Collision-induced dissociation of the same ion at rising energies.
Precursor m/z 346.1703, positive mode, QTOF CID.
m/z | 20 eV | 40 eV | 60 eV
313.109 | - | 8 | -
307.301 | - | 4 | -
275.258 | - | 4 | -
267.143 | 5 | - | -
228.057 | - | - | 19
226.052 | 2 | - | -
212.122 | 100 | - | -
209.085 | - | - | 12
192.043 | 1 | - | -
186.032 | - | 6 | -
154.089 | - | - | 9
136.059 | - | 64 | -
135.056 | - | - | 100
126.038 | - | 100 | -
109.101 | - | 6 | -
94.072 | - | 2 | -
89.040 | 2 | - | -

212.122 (C10H18N3S+) dominates at low energy and 135.056 (C7H7N2O+) at high energy.
{"adduct": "[M+H]+", "fragments": "212.122 C10H18N3S+; 209.085 C9H13N4S+; 135.056 C7H7N2O+", "formula": "C17H23N5OS", "smiles": "CCc1nc(CN2CCN(C(=O)Nc3ccncc3C)CC2)cs1"}
